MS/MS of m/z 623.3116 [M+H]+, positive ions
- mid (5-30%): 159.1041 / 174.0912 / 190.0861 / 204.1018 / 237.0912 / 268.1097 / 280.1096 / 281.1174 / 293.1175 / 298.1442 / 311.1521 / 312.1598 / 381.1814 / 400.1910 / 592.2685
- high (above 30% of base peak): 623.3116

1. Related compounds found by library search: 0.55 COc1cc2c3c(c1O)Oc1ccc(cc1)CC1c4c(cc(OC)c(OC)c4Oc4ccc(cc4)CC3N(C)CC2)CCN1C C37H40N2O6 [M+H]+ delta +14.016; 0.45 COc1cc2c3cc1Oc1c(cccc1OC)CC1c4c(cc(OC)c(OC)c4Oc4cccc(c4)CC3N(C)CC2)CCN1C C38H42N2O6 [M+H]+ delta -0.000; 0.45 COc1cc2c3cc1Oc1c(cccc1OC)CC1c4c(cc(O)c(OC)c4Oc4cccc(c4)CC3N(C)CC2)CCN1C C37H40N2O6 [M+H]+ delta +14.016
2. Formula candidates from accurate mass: C38H42N2O6 (+0.1 ppm), C29H50ClF2N4O2PS (-0.9 ppm), C41H41F3O2 (-2.5 ppm), C31H47N2O9P (+3.9 ppm); 269 CHNOPSFCl formulas within 5 ppm
3. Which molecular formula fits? C38H42N2O6
4. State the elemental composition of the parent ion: C38H43N2O6+
5. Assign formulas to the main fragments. 592.2685 C37H38NO6+
6. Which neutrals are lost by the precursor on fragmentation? CH5N (methylamine) to 592.2685
7. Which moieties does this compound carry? methoxy; tertiary amine; benzene ring
8. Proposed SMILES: COc1cc2c3c(c1OC)Oc1ccc(cc1)CC1c4c(cc(OC)c(OC)c4Oc4ccc(cc4)CC3N(C)CC2)CCN1C
9. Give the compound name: Cycleanine
10. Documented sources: Stephania cephalantha, Stephania rotunda, Stephania glabra and 22 more
11. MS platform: Orbitrap ID-X, MSn scans merged into one pseudo-MS2
12. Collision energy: merged NCE 20/40/45/60
